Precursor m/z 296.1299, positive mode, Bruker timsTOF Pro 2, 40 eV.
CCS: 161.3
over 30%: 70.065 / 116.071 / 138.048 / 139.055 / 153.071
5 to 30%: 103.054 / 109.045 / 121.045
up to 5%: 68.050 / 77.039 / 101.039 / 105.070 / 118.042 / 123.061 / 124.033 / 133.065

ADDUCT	[M+H]+
FORMULA	C15H18FNO4
SMILES	COc1cccc(CCC(=O)N2CCCC2C(=O)O)c1F
NAME	(2S)-1-[3-(2-fluoro-3-methoxyphenyl)propanoyl]pyrrolidine-2-carboxylic acid
